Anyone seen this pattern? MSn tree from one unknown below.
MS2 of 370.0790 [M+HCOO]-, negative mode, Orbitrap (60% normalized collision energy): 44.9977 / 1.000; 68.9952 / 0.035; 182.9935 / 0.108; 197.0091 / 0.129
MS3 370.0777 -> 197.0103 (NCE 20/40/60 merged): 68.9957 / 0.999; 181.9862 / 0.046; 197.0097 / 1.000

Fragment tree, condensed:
C13H16ClF3N3O4- -(C7H11NO4)-> C6H5ClF3N2-
formula: C12H15ClF3N3O2
smiles: Cc1c(Cl)c(C(F)(F)F)nn1CC(=O)NCC1CCCO1
